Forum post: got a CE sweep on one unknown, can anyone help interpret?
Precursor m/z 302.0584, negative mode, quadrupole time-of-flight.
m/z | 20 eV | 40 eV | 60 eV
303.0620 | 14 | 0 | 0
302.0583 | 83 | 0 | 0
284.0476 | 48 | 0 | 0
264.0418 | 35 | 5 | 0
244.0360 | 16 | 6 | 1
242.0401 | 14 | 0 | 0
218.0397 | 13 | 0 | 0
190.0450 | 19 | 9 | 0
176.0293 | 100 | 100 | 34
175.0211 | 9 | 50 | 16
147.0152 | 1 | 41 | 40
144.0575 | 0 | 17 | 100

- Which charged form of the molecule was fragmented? [M-H]-
- What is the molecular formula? C12H12F3N3OS
- Common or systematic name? 4,4,4-trifluoro-1-[(5-phenyl-4H-1,2,4-triazol-3-yl)sulfanyl]butan-2-ol
- Enter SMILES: OC(CSc1nnc(-c2ccccc2)[nH]1)CC(F)(F)F
